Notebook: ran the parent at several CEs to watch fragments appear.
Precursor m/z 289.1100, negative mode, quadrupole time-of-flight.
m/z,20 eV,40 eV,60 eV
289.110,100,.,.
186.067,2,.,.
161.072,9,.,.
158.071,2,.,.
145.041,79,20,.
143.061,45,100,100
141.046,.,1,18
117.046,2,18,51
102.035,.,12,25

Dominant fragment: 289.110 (C17H13N4O-) at low energy, 143.061 (C9H7N2-) at high energy.
ADDUCT: [M-H]-
FRAGMENTS: 145.041 C8H5N2O-, 143.061 C9H7N2-, 141.046 C9H5N2-, 117.046 C7H5N2-, 102.035 C7H4N-
FORMULA: C17H14N4O
NAME: N-[(1S)-1-(1H-1,3-benzodiazol-2-yl)ethyl]-4-cyanobenzamide
SMILES: n1c(C(C)NC(=O)c2ccc(C#N)cc2)[nH]c2ccccc12
